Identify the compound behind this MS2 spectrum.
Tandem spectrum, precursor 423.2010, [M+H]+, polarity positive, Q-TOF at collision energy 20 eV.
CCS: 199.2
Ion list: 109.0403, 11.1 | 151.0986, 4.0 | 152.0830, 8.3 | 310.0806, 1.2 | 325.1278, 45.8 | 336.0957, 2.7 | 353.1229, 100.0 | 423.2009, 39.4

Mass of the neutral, [M+H]+ basis: 423.2010 - 1.0073 = 422.1937 Da
132 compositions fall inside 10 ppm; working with C21H25F3N4O2 (+1.8 ppm; RDBE 10).
Reading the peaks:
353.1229 C16H16F3N4O2+, loss of C5H10
325.1278 C15H16F3N4O+, loss of C6H10O
Product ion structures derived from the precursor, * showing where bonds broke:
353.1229 *n1nc(C)cc1C(=O)N1CCNC(=O)C1c1ccc(C(F)(F)F)cc1
The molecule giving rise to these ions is CCC(CC)n1nc(C)cc1C(=O)N1CCNC(=O)C1c1ccc(C(F)(F)F)cc1 (C21H25F3N4O2).
